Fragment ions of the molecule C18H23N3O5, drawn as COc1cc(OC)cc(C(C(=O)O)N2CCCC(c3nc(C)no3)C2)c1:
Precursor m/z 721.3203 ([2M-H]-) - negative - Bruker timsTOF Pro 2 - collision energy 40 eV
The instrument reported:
               mz RelativeIntensity               ion
         136.0513                27          C6H6N3O-
         137.0716                52          C7H9N2O-
         151.0769               759          C9H11O2-
         192.1033               186        C11H14NO2-
         275.1397                74
         316.1675               999       C17H22N3O3-
Collision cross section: 270.8
